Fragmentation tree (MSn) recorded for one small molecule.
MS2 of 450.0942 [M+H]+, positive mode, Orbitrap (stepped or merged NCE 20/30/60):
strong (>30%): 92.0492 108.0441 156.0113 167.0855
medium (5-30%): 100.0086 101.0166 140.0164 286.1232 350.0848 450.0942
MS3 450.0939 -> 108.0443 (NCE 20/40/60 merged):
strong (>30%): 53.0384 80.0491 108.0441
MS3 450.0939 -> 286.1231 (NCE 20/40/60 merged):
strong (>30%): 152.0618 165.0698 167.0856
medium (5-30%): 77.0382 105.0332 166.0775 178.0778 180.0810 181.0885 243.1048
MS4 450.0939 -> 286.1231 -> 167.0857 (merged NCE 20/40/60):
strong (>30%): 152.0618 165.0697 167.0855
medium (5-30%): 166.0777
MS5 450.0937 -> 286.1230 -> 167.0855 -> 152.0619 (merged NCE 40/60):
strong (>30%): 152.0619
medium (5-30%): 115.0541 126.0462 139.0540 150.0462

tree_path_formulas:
C23H20N3O3S2+ -(C3H4N2O2S2)-> C20H16NO+ -(C7H5NO)-> C13H11+ -(CH3)-> C12H8+
Neutral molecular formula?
C23H19N3O3S2
SMILES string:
O=C(Nc1ccc(S(=O)(=O)Nc2nccs2)cc1)C(c1ccccc1)c1ccccc1
